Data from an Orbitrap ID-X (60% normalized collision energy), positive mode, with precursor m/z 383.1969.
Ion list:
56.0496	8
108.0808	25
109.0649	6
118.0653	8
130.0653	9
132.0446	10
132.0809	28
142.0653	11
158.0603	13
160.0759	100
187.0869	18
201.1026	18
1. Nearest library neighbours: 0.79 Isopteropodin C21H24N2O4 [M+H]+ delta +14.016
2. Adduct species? [M+H]+
3. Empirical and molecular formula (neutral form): C22H26N2O4
4. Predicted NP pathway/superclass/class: Alkaloids > Tryptophan alkaloids > Simple oxindole alkaloids
5. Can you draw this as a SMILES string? C=CC1CN2CCC3(C(=O)Nc4ccccc43)C2CC1C(=COC)C(=O)OC
6. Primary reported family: Rubiaceae
